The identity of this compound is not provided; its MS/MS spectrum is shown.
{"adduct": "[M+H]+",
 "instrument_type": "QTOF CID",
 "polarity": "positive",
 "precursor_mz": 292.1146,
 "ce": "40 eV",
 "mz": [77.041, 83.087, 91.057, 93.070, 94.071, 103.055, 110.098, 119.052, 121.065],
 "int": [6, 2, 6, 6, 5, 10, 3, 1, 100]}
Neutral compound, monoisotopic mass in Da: 291.1082. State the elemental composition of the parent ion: C13H17F3NO3+. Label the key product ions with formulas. 121.065 C8H9O+, 93.070 C7H9+, 91.057 C4H8FO+. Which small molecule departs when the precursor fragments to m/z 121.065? C5H8F3NO2. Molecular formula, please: C13H16F3NO3. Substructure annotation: amide, furan, trifluoromethyl. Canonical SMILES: CC(OCC(F)(F)F)C(=O)NC1CCCc2occc21. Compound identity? N-(4,5,6,7-tetrahydro-1-benzofuran-4-yl)-2-(2,2,2-trifluoroethoxy)propanamide.
